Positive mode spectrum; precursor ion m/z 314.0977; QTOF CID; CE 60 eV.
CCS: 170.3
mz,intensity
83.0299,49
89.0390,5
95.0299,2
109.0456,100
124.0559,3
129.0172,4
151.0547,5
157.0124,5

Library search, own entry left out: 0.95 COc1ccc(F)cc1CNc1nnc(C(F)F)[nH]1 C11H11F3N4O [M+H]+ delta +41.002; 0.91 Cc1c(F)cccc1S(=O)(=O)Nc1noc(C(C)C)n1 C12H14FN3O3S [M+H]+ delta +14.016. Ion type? [M+H]+. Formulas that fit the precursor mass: C13H16FN3O3S (+2.5 ppm), C8H17ClFN7OS (+5.2 ppm), C11H13F2N7S (-5.4 ppm), C12H19Cl2F2N3 (-6.3 ppm); 53 CHNOPSFCl formulas within 10 ppm. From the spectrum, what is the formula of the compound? C13H16FN3O3S. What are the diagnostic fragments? 109.0456 = fluorobenzyl. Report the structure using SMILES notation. Cc1ccc(S(=O)(=O)Nc2noc(C(C)(C)C)n2)cc1F.
